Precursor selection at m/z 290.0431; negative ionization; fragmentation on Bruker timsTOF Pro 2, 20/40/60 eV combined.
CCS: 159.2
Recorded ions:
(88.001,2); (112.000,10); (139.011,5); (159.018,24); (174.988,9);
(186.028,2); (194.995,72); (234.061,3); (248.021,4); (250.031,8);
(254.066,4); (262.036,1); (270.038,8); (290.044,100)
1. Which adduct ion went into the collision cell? [M-H]-
2. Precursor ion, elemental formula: C10H8ClF3N5-
3. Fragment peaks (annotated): 270.038 C10H7ClF2N5-; 250.031 C10H6ClFN5-; 194.995 C6H3ClF3N2-; 174.988 C6H2ClF2N2-; 159.018 C6H2F3N2-
4. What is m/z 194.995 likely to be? C6H3ClF3N2-
5. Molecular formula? C10H9ClF3N5
6. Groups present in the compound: aniline nitrogen, pyridine, trifluoromethyl, aryl chloride
7. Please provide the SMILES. FC(F)(F)c1cnc(NCCc2c[nH]nn2)c(Cl)c1
